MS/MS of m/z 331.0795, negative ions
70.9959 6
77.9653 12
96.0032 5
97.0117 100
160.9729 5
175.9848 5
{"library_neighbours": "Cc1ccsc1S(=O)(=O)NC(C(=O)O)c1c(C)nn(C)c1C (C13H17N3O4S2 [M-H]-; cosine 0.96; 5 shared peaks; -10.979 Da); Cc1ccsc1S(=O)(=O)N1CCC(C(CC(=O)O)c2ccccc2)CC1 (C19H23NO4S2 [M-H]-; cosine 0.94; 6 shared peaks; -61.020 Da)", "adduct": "[M-H]-", "neutral_mass": "332.0864", "formula": "C13H20N2O4S2", "precursor_ion": "C13H19N2O4S2-", "fragments": "175.9848 C5H6NO2S2-; 160.9729 C5H5O2S2-; 97.0117 C5H5S-; 96.0032 C5H4S-; 77.9653 NO2S-", "groups": "carboxylic acid, tertiary amine, sulfonamide, piperidine, thiophene", "smiles": "Cc1ccsc1S(=O)(=O)N1CCC(N(C)CC(=O)O)CC1", "instrument": "Bruker timsTOF Pro 2", "collision_energy": "60 eV", "ccs": "172.4"}
